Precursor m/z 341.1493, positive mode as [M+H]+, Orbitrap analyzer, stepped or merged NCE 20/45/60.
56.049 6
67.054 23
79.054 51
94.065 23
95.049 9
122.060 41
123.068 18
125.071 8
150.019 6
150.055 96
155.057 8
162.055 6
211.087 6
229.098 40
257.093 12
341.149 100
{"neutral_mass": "340.1423", "candidate_formulas": "C9H18F2N8O4 (+0.3 ppm), C19H20N2O4 (-0.8 ppm), C14H29ClN2OS2 (+3.1 ppm), C13H26Cl2N4O2 (-3.7 ppm); 30 CHNOPSFCl formulas within 5 ppm", "formula": "C19H20N2O4", "groups": "amide, benzene ring, pyridine", "smiles": "C1CCC2(C1)Oc1ccc(NC(=O)c3cc(CC)[nH]c(=O)c3)cc1O2"}
